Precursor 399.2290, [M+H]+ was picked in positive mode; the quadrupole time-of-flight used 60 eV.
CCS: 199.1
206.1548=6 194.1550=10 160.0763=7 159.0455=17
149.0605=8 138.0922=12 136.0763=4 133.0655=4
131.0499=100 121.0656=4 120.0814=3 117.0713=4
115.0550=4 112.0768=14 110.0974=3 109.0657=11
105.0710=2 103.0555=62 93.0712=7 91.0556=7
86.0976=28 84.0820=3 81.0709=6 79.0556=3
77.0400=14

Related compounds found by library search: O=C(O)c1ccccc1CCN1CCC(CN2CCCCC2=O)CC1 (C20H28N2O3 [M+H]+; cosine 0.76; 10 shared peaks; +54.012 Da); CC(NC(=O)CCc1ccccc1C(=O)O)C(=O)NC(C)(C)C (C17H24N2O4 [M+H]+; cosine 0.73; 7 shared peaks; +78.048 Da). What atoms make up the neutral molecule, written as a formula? C23H30N2O4. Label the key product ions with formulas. 159.0455 C10H7O2+, 131.0499 C9H7O+, 112.0768 C6H10NO+, 103.0555 C8H7+, 86.0976 C5H12N+. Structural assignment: O=C(O)c1ccccc1CCC(=O)N1CCC2(CC1)CC2C(=O)N1CCCCC1.
